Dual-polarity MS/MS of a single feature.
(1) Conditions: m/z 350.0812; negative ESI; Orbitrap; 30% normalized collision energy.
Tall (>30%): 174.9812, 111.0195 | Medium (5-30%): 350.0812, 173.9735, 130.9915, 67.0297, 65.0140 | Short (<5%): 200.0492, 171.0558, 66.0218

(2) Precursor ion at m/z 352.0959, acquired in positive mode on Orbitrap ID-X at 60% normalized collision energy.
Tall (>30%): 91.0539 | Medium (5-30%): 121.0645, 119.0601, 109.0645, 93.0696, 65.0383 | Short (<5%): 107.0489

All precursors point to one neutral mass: 351.0885 from 350.0812 as [M-H]-, 351.0886 from 352.0959 as [M+H]+.
Formula: C15H17N3O5S
Fragments: from the [M-H]- precursor, 174.9812 C4H3N2O4S-, 173.9735 C4H2N2O4S-, 130.9915 C3H3N2O2S-, 111.0195 C4H3N2O2-, 67.0297 C3H3N2-
Smiles: O=S(=O)(c1[nH]ncc1C(=O)O)N(Cc1ccccc1OC)C1CC1
